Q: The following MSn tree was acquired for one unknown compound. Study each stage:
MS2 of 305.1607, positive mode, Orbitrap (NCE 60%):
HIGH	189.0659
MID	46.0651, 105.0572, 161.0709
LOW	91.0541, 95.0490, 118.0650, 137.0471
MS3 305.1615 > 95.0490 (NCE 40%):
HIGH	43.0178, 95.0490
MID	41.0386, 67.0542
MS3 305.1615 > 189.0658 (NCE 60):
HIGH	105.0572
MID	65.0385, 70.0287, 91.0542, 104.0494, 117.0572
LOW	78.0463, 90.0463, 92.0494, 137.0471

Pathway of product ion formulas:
C15H21N4O3+ -(C5H12N2O)-> C10H9N2O2+
1. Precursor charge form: [M+H]+
2. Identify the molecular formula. C15H20N4O3
3. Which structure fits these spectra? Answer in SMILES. CC(NC(=O)c1ccc(N2CCNC2=O)cc1)C(=O)N(C)C
